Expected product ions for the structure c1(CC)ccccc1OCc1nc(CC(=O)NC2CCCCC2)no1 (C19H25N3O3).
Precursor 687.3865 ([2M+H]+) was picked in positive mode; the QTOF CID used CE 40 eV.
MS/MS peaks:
[245.093 : 14 = C13H13N2O3+, 262.121 : 82, 344.197 : 100 = C19H26N3O3+]
